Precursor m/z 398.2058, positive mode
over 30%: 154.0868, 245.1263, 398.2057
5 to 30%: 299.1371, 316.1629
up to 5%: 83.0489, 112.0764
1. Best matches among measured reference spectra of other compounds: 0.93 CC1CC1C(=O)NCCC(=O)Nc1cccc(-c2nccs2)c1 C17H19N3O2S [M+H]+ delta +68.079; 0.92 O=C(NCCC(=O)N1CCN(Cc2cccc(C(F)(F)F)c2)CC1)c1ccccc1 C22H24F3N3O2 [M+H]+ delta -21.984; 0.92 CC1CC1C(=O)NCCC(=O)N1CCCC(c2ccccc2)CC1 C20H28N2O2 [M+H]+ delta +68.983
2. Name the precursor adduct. [M+H]+
3. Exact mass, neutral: 397.1977
4. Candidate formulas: C21H30F2NO2P (+0.8 ppm), C20H26F3N3O2 (+2.0 ppm), C15H33ClN5O3P (-6.1 ppm), C16H31NO10 (+9.4 ppm); 72 CHNOPSFCl formulas within 10 ppm
5. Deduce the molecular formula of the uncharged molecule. C20H26F3N3O2
6. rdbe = 8
7. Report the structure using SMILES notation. CC1CC1C(=O)NCCC(=O)N1CCN(Cc2ccc(C(F)(F)F)cc2)CC1
8. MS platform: Bruker timsTOF Pro 2
9. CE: 20 eV
10. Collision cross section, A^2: 189.3
